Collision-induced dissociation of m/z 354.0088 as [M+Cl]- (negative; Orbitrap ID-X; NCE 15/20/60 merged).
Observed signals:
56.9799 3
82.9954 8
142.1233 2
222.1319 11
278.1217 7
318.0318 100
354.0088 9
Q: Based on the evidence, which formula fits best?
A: C14H11Cl2N5
Q: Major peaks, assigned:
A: 318.0318 C14H10Cl2N5-
Q: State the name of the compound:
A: N-[(2,4-dichlorophenyl)methyl]-6-(1H-imidazol-1-yl)pyrimidin-4-amine
Q: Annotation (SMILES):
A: Clc1ccc(CNc2cc(-n3ccnc3)ncn2)c(Cl)c1
